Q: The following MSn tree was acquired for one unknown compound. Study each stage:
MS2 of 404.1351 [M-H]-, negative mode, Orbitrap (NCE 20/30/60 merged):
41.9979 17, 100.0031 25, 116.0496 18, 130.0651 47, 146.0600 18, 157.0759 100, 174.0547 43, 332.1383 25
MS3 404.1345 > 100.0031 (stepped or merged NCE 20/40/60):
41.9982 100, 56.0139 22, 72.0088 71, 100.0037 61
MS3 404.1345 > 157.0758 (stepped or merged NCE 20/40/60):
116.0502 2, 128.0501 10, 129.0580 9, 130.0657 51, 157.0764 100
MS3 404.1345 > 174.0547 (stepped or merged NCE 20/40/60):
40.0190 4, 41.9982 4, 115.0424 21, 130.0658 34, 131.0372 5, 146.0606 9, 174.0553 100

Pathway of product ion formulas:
C21H18N5O4- -(C18H16N4O)-> C3H2NO3-
C21H18N5O4- -(C13H12NO3)-> C8H6N4O-
formula: C21H19N5O4
smiles: CC(C(=O)NC(Cc1c[nH]c2ccccc12)C(=O)O)n1nnc2ccccc2c1=O
